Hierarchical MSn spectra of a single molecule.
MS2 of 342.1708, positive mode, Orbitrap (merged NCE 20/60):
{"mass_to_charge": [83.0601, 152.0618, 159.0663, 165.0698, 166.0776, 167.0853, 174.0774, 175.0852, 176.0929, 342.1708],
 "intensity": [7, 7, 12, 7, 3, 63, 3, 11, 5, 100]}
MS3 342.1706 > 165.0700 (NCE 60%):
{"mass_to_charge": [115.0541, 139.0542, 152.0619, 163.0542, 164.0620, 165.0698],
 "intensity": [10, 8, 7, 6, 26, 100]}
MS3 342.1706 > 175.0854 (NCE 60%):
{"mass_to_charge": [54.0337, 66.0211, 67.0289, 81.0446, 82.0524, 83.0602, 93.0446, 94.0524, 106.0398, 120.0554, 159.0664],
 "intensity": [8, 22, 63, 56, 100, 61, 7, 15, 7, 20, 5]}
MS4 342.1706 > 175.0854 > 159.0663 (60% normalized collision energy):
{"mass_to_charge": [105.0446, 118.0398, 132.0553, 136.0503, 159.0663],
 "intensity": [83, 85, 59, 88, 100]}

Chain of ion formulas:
C21H20N5+ -(C8H11N5)-> C13H9+
C21H20N5+ -(C13H11)-> C8H9N5+ -(H2N)-> C8H7N4+
Adduct: [M+H]+. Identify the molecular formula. C21H19N5. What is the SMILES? Cc1nccn1-c1cc(NC(c2ccccc2)c2ccccc2)ncn1.
